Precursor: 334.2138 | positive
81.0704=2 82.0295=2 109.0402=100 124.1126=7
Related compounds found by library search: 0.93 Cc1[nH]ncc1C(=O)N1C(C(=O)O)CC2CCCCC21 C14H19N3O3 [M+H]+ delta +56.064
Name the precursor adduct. [M+H]+
What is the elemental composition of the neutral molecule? C18H27N3O3
Propose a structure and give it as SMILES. CC(C)(C)n1ncc(C(=O)N2C(C(=O)O)CC3CCCCC32)c1C
Which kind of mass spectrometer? Bruker timsTOF Pro 2
Energy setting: 60 eV
Collision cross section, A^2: 180.9
